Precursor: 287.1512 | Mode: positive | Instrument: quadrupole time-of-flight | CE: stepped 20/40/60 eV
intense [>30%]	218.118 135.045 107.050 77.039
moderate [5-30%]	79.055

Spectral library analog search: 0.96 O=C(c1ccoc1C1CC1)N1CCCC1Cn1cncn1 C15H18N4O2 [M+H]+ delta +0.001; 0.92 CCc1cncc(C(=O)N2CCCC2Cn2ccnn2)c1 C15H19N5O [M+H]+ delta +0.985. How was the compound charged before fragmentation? [M+H]+. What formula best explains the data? C15H18N4O2. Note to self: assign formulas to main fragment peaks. 218.118 C13H16NO2+; 135.045 C8H7O2+; 107.050 C7H7O+; 79.055 C6H7+; 77.039 C6H5+. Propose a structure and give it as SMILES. C1CC1c1occc1C(=O)N1CCCC1Cn1ccnn1.
